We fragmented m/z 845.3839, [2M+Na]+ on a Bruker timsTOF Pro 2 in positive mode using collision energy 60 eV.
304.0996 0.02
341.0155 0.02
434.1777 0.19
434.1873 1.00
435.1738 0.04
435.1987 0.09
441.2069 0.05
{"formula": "C23H26FN3O3"}
